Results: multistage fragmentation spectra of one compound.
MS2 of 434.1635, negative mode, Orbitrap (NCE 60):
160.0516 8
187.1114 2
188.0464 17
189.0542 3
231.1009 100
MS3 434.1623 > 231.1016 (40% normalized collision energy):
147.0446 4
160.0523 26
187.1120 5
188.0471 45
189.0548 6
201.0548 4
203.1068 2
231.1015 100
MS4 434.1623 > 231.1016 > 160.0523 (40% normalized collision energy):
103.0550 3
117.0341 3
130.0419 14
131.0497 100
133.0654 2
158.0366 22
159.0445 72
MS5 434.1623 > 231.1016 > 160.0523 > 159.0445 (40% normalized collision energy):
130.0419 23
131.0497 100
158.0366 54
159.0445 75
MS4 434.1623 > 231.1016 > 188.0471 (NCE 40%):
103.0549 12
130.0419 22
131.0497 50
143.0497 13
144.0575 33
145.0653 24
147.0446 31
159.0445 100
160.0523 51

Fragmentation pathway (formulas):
C22H28NO6S- -(C8H13NO3S)-> C14H15O3- -(C4H7O)-> C10H8O2- -(H)-> C10H7O2-
C22H28NO6S- -(C8H13NO3S)-> C14H15O3- -(C3H7)-> C11H8O3-
1. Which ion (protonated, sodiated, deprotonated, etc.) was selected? [M-H]-
2. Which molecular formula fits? C22H29NO6S
3. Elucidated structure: CCCCc1cc(=O)oc2c(C)c(OC(C)C(=O)NC(CCSC)C(=O)O)ccc12
4. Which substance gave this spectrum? EiM07-16990
